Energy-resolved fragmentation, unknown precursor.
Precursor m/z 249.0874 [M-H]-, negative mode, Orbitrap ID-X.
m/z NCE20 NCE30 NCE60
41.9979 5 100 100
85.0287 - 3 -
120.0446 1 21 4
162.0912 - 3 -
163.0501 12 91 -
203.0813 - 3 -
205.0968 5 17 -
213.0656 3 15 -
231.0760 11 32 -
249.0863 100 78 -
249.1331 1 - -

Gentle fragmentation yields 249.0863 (C12H13N2O4-) as the main ion, while stronger fragmentation makes 41.9979 (CNO-) the main ion.
Fragments	231.0760 C12H11N2O3-, 213.0656 C12H9N2O2-, 205.0968 C11H13N2O2-, 163.0501 C8H7N2O2-, 120.0446 C7H6NO-, 41.9979 CNO-
Formula	C12H14N2O4
Smiles	NC(=O)c1cccc(C(=O)NCCCC(=O)O)c1
